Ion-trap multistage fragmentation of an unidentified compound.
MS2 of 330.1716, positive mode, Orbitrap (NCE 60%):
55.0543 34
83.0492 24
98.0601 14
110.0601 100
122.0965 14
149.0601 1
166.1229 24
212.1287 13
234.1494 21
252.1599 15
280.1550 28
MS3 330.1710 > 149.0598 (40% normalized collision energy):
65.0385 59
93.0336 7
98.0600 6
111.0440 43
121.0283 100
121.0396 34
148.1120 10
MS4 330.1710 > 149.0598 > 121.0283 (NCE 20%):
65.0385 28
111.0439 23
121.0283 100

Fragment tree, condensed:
C16H25FNO5+ -(C7H16FNO3)-> C9H9O2+ -(C2H4)-> C7H5O2+
{"adduct": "[M+H]+", "formula": "C16H24FNO5", "smiles": "O=C(O)C1CCC(C2CCN(C(=O)C3(F)CCOCC3)CC2)O1"}
